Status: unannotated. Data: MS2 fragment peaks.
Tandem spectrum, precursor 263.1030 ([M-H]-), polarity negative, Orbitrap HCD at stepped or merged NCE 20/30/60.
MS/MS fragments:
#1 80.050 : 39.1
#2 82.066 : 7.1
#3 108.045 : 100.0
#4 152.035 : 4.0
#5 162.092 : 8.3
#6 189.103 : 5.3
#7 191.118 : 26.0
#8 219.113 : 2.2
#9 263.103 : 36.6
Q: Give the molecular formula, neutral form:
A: C13H16N2O4
Q: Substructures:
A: carboxylic acid; amide; pyridine; piperidine
Q: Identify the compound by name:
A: 1-(1-methyl-2-oxo-1,2-dihydropyridine-4-carbonyl)piperidine-2-carboxylic acid
Q: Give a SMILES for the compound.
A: Cn1ccc(C(=O)N2CCCCC2C(=O)O)cc1=O
